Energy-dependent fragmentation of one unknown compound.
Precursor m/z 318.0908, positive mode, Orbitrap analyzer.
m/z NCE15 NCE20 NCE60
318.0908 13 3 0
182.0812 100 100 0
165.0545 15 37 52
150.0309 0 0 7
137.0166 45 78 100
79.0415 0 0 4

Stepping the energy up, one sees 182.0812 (C9H12NO3+) lose its lead to 137.0166 (C6H5N2S+).
- Which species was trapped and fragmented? [M+H]+
- Identify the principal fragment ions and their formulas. 182.0812 C9H12NO3+; 165.0545 C9H9O3+; 137.0166 C6H5N2S+
- Determine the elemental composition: C15H15N3O3S
- Canonical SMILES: N(C(=S)NC(=O)c1c(OC)cccc1OC)c1cccnc1
